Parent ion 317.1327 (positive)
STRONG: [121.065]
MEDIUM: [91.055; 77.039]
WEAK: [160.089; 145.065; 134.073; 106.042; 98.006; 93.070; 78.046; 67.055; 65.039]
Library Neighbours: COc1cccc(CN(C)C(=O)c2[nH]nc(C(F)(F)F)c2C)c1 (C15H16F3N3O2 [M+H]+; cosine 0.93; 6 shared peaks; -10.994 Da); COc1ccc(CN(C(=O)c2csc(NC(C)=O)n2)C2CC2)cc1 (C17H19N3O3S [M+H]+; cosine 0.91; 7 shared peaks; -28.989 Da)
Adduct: [M+H]+
Neutral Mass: 316.1245
Formula: C17H20N2O2S
Diagnostic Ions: 77.039 = phenyl
Smiles: COc1cccc(C2(C(=O)NCc3nccs3)CCCC2)c1
Name: 1-(3-methoxyphenyl)-N-[(1,3-thiazol-2-yl)methyl]cyclopentane-1-carboxamide
Instrument: Bruker timsTOF Pro 2
Collision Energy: 60 eV
Ccs: 176.6
